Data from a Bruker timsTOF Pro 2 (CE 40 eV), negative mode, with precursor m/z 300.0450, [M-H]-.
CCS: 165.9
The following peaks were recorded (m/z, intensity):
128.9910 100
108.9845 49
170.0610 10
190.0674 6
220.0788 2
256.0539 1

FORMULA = C13H13ClFNO4
SMILES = O=C(NC1(C(=O)O)CCOCC1)c1ccc(Cl)c(F)c1
